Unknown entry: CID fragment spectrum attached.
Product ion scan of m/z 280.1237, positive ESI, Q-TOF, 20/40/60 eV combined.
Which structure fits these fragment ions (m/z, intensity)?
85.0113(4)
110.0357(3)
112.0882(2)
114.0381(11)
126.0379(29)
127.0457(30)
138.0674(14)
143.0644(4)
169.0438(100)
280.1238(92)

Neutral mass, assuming [M+H]+: 280.1237 - 1.0073 = 279.1164 Da.
Searched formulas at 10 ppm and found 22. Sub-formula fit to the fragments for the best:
C9H18FN5O2S -0.4 ppm, 100%
C10H22N3O2PS -2.2 ppm, 100%
C12H17N5OS +3.7 ppm, 100%
C10H19FN3O3P +5.8 ppm, 63%
Coverage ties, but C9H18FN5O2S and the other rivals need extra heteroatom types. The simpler C12H17N5OS is right (+3.7 ppm; RDBE 7).
Going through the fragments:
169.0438 C7H9N2OS+, loss of C5H9N3
138.0674 C6H8N3O+, loss of C6H10N2S
127.0457 C6H9NS+, loss of C6H9N4O
126.0379 C6H8NS+, loss of C6H10N4O
114.0381 C5H8NS+, loss of C7H10N4O
Suggested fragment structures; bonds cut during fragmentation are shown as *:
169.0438 *C(=O)NCc1sc(C)nc1C
138.0674 *C(=O)Nc1cnn(CC)c1
127.0457 *Cc1sc(C)nc1C
126.0379 *Cc1sc(C)nc1C
On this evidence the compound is 1-[(2,4-dimethyl-1,3-thiazol-5-yl)methyl]-3-(1-ethyl-1H-pyrazol-4-yl)urea (C12H17N5OS), SMILES CCn1cc(NC(=O)NCc2sc(C)nc2C)cn1.
